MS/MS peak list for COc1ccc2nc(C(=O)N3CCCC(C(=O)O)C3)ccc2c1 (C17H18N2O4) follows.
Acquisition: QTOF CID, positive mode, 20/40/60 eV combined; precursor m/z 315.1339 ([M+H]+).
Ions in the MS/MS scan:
115.043(0.04)
143.038(0.07)
158.062(1.00)
176.072(0.05)
186.056(0.11)
204.067(0.04)
297.125(0.04)
315.135(0.58)
Collision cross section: 170.1
